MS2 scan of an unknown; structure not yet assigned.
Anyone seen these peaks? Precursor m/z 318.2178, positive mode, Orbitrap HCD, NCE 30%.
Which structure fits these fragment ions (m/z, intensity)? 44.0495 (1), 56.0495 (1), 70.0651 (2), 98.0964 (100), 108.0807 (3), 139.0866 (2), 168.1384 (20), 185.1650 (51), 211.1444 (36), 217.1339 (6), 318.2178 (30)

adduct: [M+H]+
formula: C18H27N3O2
smiles: Cc1cccc(NC(=O)NC2CCN(CC3CCOC3)CC2)c1
